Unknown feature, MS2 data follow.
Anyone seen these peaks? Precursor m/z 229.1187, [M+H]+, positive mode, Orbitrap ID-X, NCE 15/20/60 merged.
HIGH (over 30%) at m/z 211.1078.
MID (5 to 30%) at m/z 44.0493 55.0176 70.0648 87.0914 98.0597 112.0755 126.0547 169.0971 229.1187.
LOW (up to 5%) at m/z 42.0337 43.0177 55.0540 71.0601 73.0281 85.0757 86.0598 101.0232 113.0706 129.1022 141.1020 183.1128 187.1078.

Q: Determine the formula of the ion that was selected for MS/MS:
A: C10H17N2O4+
Q: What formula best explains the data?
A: C10H16N2O4
Q: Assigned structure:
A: CC(=O)N1CCN(C(=O)CCC(=O)O)CC1
